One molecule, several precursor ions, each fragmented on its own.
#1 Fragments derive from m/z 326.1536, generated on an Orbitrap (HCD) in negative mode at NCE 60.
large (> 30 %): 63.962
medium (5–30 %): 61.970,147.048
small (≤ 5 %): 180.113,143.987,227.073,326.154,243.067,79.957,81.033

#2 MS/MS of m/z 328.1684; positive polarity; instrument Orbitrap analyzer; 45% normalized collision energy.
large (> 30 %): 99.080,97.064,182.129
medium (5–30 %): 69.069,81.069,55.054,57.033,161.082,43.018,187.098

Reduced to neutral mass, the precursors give 327.1609 from 326.1536 as [M-H]-; 327.1611 from 328.1684 as [M+H]+.
Provide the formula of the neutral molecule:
C15H25N3O3S
Interpreted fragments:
from the [M+H]+ precursor, 182.129 C9H16N3O+, 99.080 C6H11O+, 97.064 C6H9O+, 81.069 C6H9+, 69.069 C5H9+
Structural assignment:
O=S(=O)(Nc1cnn(CC2CCOCC2)c1)C1CCCCC1
